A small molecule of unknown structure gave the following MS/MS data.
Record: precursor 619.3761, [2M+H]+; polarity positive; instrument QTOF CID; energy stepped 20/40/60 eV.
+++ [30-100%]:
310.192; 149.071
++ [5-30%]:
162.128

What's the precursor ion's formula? C38H47N6O2+. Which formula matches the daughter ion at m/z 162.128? C11H16N+. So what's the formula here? C19H23N3O. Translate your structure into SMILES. Cc1ccc(CNC(=O)N2CCC(Cc3ccccc3)C2)cn1. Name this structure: 3-benzyl-N-[(6-methylpyridin-3-yl)methyl]pyrrolidine-1-carboxamide.
